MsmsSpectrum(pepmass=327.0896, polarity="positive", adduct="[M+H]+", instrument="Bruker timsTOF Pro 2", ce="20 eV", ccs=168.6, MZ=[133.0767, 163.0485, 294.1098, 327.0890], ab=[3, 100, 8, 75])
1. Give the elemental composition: C14H13F3N4S
2. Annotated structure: Cc1ccc2[nH]c(SCc3nccn3CC(F)(F)F)nc2c1
